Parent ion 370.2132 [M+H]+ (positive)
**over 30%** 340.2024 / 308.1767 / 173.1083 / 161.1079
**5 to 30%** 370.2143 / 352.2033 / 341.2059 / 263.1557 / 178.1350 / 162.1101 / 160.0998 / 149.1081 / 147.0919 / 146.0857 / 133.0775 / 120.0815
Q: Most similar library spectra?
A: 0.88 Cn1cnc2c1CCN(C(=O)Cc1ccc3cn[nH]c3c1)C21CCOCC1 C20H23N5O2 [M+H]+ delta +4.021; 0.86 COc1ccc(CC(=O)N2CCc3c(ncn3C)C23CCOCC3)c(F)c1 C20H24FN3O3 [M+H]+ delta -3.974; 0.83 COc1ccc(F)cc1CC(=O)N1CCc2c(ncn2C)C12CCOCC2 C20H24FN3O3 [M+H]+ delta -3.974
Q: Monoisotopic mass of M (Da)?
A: 369.2052
Q: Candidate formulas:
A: C14H33ClN5O2P (-0.3 ppm), C21H27N3O3 (+1.8 ppm), C15H28N7O2P (+4.6 ppm), C21H27F4N (-5.5 ppm), C15H32ClN3O5 (+7.8 ppm); 46 CHNOPSFCl formulas within 10 ppm
Q: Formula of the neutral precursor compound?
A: C21H27N3O3
Q: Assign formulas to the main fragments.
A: 340.2024 C20H26N3O2+; 308.1767 C19H22N3O+; 173.1083 C11H13N2+; 161.1079 C10H13N2+; 149.1081 C9H13N2+; 147.0919 C9H11N2+; 146.0857 C9H10N2+; 133.0775 C8H9N2+
Q: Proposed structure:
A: C1CC2(CCO1)c1ncn(C)c1CCN2C(=O)Cc1cccc(COC)c1
Q: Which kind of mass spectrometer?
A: Bruker timsTOF Pro 2
Q: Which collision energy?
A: 40 eV
Q: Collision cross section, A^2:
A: 184.7
